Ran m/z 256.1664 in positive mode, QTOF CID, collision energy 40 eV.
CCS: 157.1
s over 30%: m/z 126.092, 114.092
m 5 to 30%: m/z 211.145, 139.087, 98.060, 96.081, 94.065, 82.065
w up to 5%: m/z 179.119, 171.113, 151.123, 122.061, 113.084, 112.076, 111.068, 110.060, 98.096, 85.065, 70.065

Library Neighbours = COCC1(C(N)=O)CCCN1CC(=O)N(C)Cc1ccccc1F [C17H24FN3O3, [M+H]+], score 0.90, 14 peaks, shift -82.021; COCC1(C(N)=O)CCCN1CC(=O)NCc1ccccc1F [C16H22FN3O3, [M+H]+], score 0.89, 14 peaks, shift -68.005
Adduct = [M+H]+
Formula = C12H21N3O3
Smiles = COCC1(C(N)=O)CCCN1CC(=O)N1CCC1
